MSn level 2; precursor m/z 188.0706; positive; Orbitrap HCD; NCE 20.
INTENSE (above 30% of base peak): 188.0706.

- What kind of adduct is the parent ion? [M+H]+
- Candidate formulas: C11H9NO2 (0.0 ppm), C6H10ClN5 (+4.5 ppm), C6H12F3NS (-5.0 ppm)
- Formula: C11H9NO2
